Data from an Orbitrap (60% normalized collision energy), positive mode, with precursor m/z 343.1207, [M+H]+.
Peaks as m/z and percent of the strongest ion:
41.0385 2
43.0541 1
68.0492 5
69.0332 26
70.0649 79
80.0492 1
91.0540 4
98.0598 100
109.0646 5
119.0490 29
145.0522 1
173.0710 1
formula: C19H19ClN2O2
smiles: Cc1cccc(C(=O)N(CN2CCCC2=O)c2cccc(Cl)c2)c1
name: N-(3-chlorophenyl)-3-methyl-N-[(2-oxopyrrolidin-1-yl)methyl]benzamide
